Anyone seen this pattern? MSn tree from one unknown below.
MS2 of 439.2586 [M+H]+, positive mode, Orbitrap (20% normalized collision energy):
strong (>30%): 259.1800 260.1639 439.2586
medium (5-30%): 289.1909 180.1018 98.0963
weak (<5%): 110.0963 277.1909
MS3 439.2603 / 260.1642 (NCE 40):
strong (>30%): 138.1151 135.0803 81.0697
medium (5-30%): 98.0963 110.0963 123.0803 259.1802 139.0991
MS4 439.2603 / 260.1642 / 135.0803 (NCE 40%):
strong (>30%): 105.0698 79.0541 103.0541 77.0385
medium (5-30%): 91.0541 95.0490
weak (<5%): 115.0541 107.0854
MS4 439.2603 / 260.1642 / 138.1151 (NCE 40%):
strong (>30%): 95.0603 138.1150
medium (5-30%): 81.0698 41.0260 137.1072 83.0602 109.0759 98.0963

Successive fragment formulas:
C26H35N2O4+, minus C10H13NO2 gives C16H22NO2+, minus C7H11NO gives C9H11O+
Neutral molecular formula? C26H34N2O4. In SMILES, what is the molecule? Cc1ccc(C)c(OCC(=O)NC2CCCCC2NC(=O)COc2cc(C)ccc2C)c1.
